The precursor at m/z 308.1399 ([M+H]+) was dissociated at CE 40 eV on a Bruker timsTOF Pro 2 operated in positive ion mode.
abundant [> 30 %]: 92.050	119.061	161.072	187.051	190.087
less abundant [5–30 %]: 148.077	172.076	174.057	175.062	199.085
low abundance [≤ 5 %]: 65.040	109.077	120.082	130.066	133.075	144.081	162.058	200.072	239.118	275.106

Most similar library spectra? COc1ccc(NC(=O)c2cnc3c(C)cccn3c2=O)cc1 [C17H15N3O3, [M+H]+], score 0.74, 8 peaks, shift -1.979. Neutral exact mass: 307.1321. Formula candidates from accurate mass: C9H19FN7O2P (+1.4 ppm), C18H17N3O2 (+1.8 ppm), C13H23FNO4P (-7.3 ppm), C16H16F3N3 (+9.7 ppm); 31 CHNOPSFCl formulas within 10 ppm. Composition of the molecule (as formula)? C18H17N3O2. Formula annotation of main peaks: 187.051 C10H7N2O2+, 161.072 C9H9N2O+, 148.077 C9H10NO+, 130.066 C9H8N+, 120.082 C8H10N+, 119.061 C7H7N2+, 92.050 C6H6N+. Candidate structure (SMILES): CCc1ccccc1NC(=O)c1cnc2ccc(C)cn2c1=O.
